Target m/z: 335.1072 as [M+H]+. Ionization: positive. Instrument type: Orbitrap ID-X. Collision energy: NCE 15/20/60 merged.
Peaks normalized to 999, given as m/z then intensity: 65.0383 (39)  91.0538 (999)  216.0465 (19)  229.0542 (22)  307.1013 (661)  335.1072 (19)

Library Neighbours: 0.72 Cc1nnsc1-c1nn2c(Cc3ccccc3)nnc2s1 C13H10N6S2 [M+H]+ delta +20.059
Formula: C17H14N6S
Diagnostic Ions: 91.0538 = benzyl/tropylium
Rdbe: 14
Smiles: c1ccc(CNc2nc(-c3cccc(-n4cnnn4)c3)cs2)cc1
